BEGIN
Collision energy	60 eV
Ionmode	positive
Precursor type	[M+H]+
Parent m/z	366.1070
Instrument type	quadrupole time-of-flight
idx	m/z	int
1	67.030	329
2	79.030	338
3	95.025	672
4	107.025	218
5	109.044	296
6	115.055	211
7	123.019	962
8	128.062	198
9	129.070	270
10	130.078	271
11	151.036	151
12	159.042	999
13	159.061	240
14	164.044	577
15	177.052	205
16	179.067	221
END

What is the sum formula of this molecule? C17H14F3N3O3
Predicted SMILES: O=C(O)c1cnc(C(=O)N2CCC(c3cccc(C(F)(F)F)c3)C2)cn1
What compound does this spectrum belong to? 5-{3-[3-(trifluoromethyl)phenyl]pyrrolidine-1-carbonyl}pyrazine-2-carboxylic acid
